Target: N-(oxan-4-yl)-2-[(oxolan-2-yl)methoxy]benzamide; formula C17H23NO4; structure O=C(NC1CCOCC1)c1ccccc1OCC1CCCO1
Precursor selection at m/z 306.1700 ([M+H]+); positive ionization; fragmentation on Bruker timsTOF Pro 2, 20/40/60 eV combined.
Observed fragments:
mz,intensity
205.0868,100
306.1710,81
83.0504,60
187.0762,37
123.0449,24
121.0294,17
87.0452,16
159.0449,13
177.0914,11
85.0660,9
